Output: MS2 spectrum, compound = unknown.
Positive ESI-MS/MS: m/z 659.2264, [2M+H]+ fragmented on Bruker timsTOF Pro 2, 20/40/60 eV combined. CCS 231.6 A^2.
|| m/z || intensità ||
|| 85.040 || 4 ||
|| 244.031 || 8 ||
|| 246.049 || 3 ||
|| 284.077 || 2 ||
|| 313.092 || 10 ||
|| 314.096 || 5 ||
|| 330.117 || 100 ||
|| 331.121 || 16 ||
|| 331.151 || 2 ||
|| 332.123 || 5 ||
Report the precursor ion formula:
C26H29F6N10O4+
Assign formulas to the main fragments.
330.117 C13H15F3N5O2+, 246.049 C9H7F3N3O2+, 85.040 C3H5N2O+
Note: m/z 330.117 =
C13H15F3N5O2+
Which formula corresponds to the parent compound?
C13H14F3N5O2
How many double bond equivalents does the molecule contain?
8
Identify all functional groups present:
amide, primary amine, pyrrolidine, pyrazole, trifluoromethyl
Structure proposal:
NC1CCN(C(=O)c2cc(Cn3ccc(C(F)(F)F)n3)on2)C1
